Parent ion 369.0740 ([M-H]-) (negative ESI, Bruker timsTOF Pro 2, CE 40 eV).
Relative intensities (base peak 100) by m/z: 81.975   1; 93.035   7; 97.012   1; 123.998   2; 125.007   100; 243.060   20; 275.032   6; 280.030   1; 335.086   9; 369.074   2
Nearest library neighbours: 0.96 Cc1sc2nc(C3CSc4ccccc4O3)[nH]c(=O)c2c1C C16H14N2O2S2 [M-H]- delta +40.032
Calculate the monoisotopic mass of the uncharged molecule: 370.0810
Candidate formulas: C19H18N2O2S2 (+0.8 ppm), C11H17ClF2N6O2S (+6.1 ppm), C11H20ClF4N2O3P (-6.3 ppm), C15H14N8S2 (+8.1 ppm), C14H16F2N6S2 (-9.0 ppm); 161 CHNOPSFCl formulas within 10 ppm
Elemental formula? C19H18N2O2S2
Peak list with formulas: 335.086 C19H15N2O2S-, 275.032 C13H11N2OS2-, 243.060 C13H11N2OS-, 125.007 C6H5OS-, 93.035 C6H5O-
What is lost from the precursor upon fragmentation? H2S (hydrogen sulfide) to 335.086
2D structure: O=c1[nH]c(C2CSc3ccccc3O2)nc2sc3c(c12)CCCCC3
Any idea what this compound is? 5-(2,3-dihydro-1,4-benzoxathiin-2-yl)-8-thia-4,6-diazatricyclo[7.5.0.0,2,7]tetradeca-1(9),2(7),5-trien-3-one
